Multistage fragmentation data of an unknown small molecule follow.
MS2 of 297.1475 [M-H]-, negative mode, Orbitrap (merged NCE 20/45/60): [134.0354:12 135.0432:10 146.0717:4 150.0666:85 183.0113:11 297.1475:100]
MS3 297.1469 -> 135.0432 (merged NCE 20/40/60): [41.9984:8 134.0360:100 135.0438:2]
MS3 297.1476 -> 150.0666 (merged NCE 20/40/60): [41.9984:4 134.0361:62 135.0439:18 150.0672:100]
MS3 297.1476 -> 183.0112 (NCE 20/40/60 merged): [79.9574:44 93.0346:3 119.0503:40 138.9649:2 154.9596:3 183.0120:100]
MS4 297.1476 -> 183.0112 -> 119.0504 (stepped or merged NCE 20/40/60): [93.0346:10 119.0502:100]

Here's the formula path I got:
C15H17N6O- -(C8H9N3)-> C7H8N3O-
1. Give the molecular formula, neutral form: C15H18N6O
2. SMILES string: Cc1nn(C)c2ncc(C(=O)Nc3cc(C(C)C)[nH]n3)cc12
